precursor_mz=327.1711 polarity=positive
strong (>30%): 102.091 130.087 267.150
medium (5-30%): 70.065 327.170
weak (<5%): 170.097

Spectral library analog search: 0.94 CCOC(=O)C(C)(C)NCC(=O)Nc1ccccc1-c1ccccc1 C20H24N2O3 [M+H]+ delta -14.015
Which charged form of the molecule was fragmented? [M+H]+
Which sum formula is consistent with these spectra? C19H22N2O3
Structure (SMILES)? COC(=O)C(C)(C)NCC(=O)Nc1ccccc1-c1ccccc1
MS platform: Bruker timsTOF Pro 2
Energy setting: 20 eV
Collision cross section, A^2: 175.4
